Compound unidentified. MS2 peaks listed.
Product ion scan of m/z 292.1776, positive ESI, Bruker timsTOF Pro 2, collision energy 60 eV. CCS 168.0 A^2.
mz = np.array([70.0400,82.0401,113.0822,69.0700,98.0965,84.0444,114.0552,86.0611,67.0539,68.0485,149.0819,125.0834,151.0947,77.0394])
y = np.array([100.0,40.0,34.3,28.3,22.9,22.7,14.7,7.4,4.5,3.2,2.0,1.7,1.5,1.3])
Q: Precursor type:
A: [M+H]+
Q: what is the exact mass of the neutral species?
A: 291.1695
Q: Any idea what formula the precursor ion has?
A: C14H22N5O2+
Q: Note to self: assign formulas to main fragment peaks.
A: 114.0552 C5H8NO2+; 113.0822 C4H9N4+; 98.0965 C6H12N+; 86.0611 C4H8NO+; 84.0444 C4H6NO+; 82.0401 C3H4N3+; 70.0400 C2H4N3+; 69.0700 C5H9+
Q: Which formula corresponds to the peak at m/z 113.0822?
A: C4H9N4+
Q: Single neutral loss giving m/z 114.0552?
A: C9H14N4
Q: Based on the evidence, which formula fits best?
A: C14H21N5O2
Q: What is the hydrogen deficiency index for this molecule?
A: 7
Q: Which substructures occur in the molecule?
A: amide, lactam
Q: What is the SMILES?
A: C1C(=O)N(C2CCCC2)CC1C(=O)N(C)Cc1nnc[nH]1
Q: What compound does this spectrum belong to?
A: 1-cyclopentyl-N-methyl-5-oxo-N-[(4H-1,2,4-triazol-3-yl)methyl]pyrrolidine-3-carboxamide
